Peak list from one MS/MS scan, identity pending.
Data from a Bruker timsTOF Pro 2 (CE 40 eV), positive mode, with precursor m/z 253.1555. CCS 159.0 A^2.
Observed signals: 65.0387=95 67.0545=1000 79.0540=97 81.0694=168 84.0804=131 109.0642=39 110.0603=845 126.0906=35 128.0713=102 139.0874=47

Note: [M+H]+ assumed; M = 253.1555 - 1.0073 = 252.1482 Da.
Exam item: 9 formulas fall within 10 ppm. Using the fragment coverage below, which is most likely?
C13H20N2O3 +3.3 ppm, 100%
C11H22F2N2S +4.2 ppm, 51%
C11H17FN6 -6.5 ppm, 94%
C7H21N6O2P +7.4 ppm, 58%
C13H20N2O3 accounts for m/z 128.0713 as C6H10NO2+, something the runner-up C11H17FN6 cannot do.
On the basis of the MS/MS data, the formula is C13H20N2O3 (+3.3 ppm; 5 rings and double bonds).
Candidate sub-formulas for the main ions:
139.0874 C7H11N2O+, loss of C6H10O2
128.0713 C6H10NO2+, loss of C7H11NO
110.0603 C6H8NO+, loss of C7H13NO2
109.0642 C7H9O+, loss of C6H12N2O2
84.0804 C5H10N+, loss of C8H11NO3
81.0694 C6H9+, loss of C7H12N2O3
79.0540 C6H7+, loss of C7H14N2O3
67.0545 C5H7+, loss of C8H14N2O3
65.0387 C5H5+, loss of C8H16N2O3
Proposed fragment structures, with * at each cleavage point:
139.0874 *CNC(=O)N1CC2CC1C2
110.0603 *C(=O)N1CC2CC1C2
109.0642 *CC(C(*)=O)C1CCC1
84.0804 *N1CC2CC1C2
The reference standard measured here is 3-({2-azabicyclo[2.1.1]hexane-2-carbonyl}amino)-2-cyclobutylpropanoic acid, C13H20N2O3, O=C(O)C(CNC(=O)N1CC2CC1C2)C1CCC1.
